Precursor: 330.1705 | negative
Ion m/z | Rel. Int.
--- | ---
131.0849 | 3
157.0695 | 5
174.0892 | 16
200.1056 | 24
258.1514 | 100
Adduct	[M-H]-
Candidate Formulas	C19H25NO4 (-1.8 ppm), C9H27Cl2N9 (+3.4 ppm), C14H28F3NO2S (-4.6 ppm), C20H21N5 (-5.8 ppm), C12H25ClF3N5 (+8.2 ppm); 27 CHNOPSFCl formulas within 10 ppm
Formula	C19H25NO4
Precursor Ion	C19H24NO4-
Fragments	258.1514 C16H20NO2-; 131.0849 C10H11-
Smiles	Cc1ccccc1C1CC1C(=O)N(CCC(=O)O)C1CCOCC1
Name	3-{1-[2-(2-methylphenyl)cyclopropyl]-N-(oxan-4-yl)formamido}propanoic acid
Instrument	Bruker timsTOF Pro 2
Collision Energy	40 eV
Ccs	196.5
